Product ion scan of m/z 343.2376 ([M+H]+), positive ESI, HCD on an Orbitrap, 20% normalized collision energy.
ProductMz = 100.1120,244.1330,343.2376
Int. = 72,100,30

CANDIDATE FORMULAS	C21H30N2O2 (-1.2 ppm), C14H27FN8O (+3.3 ppm), C16H33F3N2S (-3.9 ppm); 11 CHNOPSFCl formulas within 5 ppm
FORMULA	C21H30N2O2
FRAGMENTS	244.1330 C15H18NO2+, 100.1120 C6H14N+
RDBE	8
GROUPS	tertiary amine, benzene ring, pyridine, piperidine
SMILES	C1CN(Cc2c(C)[nH]c3ccc(OCC(C)C)cc3c2=O)CCC1C
